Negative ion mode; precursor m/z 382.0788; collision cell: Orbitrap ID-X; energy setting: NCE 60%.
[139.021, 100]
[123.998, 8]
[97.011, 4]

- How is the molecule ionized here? [M+HCOO]-
- Possible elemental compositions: C16H19NO3S2 (-0.1 ppm), C10H20N5O2PS2 (+2.9 ppm), C9H16FN7O2S2 (+4.5 ppm); 41 CHNOPSFCl formulas within 5 ppm
- What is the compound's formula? C16H19NO3S2
- Peak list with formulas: 97.011 C5H5S-
- Deduced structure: CC(=O)c1ccc(CCNS(=O)(=O)CCc2ccccc2)s1
